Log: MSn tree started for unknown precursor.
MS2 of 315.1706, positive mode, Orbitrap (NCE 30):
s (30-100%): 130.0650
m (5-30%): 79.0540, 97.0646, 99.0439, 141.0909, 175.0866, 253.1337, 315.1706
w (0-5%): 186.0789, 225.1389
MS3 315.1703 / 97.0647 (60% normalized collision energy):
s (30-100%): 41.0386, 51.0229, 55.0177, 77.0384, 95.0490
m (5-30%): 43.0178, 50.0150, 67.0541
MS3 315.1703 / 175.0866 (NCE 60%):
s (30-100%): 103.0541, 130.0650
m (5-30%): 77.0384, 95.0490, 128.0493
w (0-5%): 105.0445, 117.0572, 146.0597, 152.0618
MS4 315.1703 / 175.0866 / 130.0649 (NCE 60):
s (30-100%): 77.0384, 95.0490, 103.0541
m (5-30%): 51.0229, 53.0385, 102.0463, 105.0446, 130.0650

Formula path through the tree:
C18H23N2O3+, minus C12H14N2O2 gives C6H9O+
C18H23N2O3+, minus C8H12O2 gives C10H11N2O+, minus CH3NO gives C9H8N+
{"adduct": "[M+H]+", "formula": "C18H22N2O3", "smiles": "O=C(Cn1ccc2ccccc21)NC1CCC2OCCOC2C1"}
